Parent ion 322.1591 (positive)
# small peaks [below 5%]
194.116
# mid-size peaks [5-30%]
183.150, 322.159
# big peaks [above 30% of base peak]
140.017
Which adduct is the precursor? [M+H]+
MolecularFormula: C16H23N3O2S
MS2 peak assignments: 183.150 C10H19N2O+; 140.017 C6H6NOS+
Best-matching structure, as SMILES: O=C(CCc1nccs1)N1CCC(N2CCCCC2=O)CC1
Instrument: Bruker timsTOF Pro 2
CE: 20 eV
CCS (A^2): 170.7
